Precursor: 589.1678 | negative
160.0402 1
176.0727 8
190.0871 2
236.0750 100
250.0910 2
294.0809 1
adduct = [2M-H]-
neutral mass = 295.0878
formula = C14H17NO4S
precursor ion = C28H33N2O8S2-
fragments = 236.0750 C12H14NO2S-, 176.0727 C10H10NO2-
smiles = CC1CN(C(=O)c2cccc(OCC(=O)O)c2)CCS1
name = 2-[3-(2-methylthiomorpholine-4-carbonyl)phenoxy]acetic acid
instrument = Bruker timsTOF Pro 2
collision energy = 60 eV
ccs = 227.0
